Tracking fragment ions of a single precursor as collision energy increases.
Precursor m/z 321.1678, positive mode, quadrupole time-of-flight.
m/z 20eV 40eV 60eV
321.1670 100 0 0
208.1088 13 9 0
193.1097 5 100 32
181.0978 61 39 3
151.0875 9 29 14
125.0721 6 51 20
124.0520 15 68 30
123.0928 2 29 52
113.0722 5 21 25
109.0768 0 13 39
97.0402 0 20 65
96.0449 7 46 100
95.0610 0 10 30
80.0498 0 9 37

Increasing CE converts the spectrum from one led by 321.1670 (C14H21N6O3+) to one led by 96.0449 (C5H6NO+).
Adduct	[M+H]+
Formula	C14H20N6O3
Smiles	CCn1cc(OC2COCC2NC(=O)c2nnn(C)c2C)cn1
